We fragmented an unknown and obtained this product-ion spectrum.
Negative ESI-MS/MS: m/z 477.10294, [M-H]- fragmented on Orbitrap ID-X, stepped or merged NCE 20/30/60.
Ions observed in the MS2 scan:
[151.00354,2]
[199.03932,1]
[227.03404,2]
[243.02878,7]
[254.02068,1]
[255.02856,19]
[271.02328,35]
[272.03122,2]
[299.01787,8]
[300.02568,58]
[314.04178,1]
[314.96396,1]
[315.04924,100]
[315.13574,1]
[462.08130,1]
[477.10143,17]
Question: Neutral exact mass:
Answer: 478.1111
Question: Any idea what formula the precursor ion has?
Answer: C22H21O12-
Question: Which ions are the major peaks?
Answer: 315.04924 C16H11O7-, 300.02568 C15H8O7-, 299.01787 C15H7O7-, 271.02328 C14H7O6-, 255.02856 C14H7O5-
Question: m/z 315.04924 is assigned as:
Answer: C16H11O7-
Question: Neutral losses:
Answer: C6H10O5 (an anhydrohexose) to 315.04924
Question: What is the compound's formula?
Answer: C22H22O12
Question: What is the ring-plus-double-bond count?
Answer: 12
Question: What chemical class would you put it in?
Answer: Flavonoid glycosides
Question: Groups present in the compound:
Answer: phenol, alcohol, methoxy, glycoside, benzene ring
Question: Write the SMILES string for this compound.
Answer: C1(O)C(Oc2cc(-c3oc4cc(O)cc(O)c4c(=O)c3OC)ccc2O)OC(CO)C(O)C1O
